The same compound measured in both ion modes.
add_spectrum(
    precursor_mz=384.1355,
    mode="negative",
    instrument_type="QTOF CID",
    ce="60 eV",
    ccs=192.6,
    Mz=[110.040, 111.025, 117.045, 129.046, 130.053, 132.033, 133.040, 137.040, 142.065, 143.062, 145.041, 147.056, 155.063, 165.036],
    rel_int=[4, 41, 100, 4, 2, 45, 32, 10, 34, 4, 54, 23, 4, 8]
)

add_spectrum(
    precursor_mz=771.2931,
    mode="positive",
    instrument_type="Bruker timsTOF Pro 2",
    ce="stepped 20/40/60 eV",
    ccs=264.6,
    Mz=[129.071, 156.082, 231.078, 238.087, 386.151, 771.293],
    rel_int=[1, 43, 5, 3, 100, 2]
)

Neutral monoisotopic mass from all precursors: 385.1428 from 384.1355 as [M-H]-, 385.1429 from 771.2931 as [2M+H]+.
Formula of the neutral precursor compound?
C23H19N3O3
What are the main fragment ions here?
from the [M-H]- precursor, 145.041 C8H5N2O-, 142.065 C10H8N-, 133.040 C7H5N2O-, 132.033 C7H4N2O-, 117.045 C7H5N2-
Top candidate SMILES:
c1ccc2c(N3CC(C(=O)N4CC(=O)Nc5ccccc54)CC3=O)cccc2c1
